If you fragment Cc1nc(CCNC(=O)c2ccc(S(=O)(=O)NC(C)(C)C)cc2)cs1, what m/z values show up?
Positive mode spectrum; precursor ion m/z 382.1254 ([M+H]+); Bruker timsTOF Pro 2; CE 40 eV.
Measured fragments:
[326.0630, 3] = C13H16N3O3S2+
[240.0694, 21] = C11H14NO3S+
[186.0038, 5]
[184.0068, 100] = C7H6NO3S+
[128.0336, 2]
[126.0376, 59] = C6H8NS+
[121.0291, 8]
[120.0445, 6] = C7H6NO+
[85.0109, 14]
